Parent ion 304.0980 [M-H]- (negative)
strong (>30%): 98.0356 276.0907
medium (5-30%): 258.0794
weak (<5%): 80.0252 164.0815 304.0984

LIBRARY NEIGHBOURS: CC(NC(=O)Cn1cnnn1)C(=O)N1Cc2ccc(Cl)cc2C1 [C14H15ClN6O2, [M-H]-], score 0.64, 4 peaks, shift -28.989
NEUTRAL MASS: 305.1043
CANDIDATE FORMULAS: C7H15F4N7S (+2.3 ppm), C14H16ClN5O (+3.1 ppm), C14H15F4NO2 (+4.5 ppm); 45 CHNOPSFCl formulas within 10 ppm
FORMULA: C14H16ClN5O
PRECURSOR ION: C14H15ClN5O-
SMILES: O=C(Cn1cnnn1)NC1(c2cccc(Cl)c2)CCCC1
INSTRUMENT: Bruker timsTOF Pro 2
COLLISION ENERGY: 20/40/60 eV combined
CCS: 170.5
